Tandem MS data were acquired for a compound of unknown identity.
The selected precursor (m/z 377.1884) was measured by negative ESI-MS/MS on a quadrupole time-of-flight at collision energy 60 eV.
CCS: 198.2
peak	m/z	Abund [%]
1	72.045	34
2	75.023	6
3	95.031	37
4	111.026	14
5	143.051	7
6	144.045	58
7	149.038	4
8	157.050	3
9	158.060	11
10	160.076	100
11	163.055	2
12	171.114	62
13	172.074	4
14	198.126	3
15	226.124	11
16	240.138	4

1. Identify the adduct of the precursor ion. [M-H]-
2. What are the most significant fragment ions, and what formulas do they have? 171.114 C8H15N2O2-; 160.076 C10H10NO-; 144.045 C9H6NO-
3. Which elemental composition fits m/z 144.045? C9H6NO-
4. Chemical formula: C20H27FN2O4
5. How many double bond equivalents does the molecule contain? 8
6. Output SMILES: CC(=O)N(CC(=O)O)C1CCCN(C(=O)CC(C)c2ccccc2F)CC1
